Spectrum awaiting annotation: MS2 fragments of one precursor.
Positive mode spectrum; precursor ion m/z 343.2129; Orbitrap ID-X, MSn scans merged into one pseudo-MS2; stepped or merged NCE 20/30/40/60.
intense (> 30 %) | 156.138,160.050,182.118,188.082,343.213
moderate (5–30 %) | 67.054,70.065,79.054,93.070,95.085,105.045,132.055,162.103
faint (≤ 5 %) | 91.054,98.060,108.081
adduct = [M+H]+
formula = C19H26N4O2
smiles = CCn1ncc2ccc(NC(=O)N3CCCC3C3CCOCC3)cc21
